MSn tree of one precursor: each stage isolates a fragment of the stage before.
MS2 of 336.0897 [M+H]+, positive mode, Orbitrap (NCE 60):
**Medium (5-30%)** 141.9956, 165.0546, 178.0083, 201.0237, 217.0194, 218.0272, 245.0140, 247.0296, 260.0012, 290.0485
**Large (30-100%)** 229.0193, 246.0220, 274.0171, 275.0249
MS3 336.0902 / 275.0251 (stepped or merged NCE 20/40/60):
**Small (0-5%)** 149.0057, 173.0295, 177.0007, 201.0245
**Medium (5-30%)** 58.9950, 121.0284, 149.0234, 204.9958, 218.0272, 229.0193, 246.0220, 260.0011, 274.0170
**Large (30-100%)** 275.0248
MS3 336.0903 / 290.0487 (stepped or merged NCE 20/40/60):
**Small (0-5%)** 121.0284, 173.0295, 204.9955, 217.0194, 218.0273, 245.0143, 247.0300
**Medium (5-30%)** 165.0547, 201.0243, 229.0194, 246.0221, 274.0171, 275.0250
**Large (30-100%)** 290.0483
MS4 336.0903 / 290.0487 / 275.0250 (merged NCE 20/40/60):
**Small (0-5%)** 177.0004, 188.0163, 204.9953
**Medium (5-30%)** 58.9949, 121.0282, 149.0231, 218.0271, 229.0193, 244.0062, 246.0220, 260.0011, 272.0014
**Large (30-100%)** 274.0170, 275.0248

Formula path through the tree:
C16H18NO5S+, minus C3H9O gives C13H9NO4S+
C16H18NO5S+, minus C2H6O gives C14H12NO4S+, minus CH3 gives C13H9NO4S+
Q: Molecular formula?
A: C16H17NO5S
Q: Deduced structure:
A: CCOC(=O)c1nc(C)sc1C(=O)c1ccc(OC)c(OC)c1
Q: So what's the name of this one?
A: Ethyl 5-(3,4-dimethoxybenzoyl)-2-methyl-1,3-thiazole-4-carboxylate
